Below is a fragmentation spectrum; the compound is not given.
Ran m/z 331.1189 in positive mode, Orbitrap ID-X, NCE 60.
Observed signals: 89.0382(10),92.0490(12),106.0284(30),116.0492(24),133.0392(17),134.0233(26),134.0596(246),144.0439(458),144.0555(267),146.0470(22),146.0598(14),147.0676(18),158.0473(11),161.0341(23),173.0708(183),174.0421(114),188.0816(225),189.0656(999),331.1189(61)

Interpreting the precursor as [M+H]+ gives M = 331.1189 - 1.0073, i.e. 330.1116 Da.
Within 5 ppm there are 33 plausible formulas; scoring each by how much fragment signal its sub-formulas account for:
C19H14N4O2 -0.2 ppm, 100%
C9H12F2N10O2 +1.1 ppm, 100%
C11H18N6O4S +1.8 ppm, 100%
Rather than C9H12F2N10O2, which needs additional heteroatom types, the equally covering C19H14N4O2 is selected (-0.2 ppm, RDBE 15).
Which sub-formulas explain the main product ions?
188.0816 C10H10N3O+, loss of C9H5NO
144.0555 C8H6N3+, loss of C11H9NO2
144.0439 C9H6NO+, loss of C10H9N3O
134.0596 C8H8NO+, loss of C11H7N3O
For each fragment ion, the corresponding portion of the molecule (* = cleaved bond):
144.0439 *c1ccc2oc(CC)nc2c1
134.0596 *Cc1nc2cc(*)ccc2o1
Compound: CCc1nc2cc(-c3noc(-c4cccc5[nH]ccc45)n3)ccc2o1; Formula: C19H14N4O2
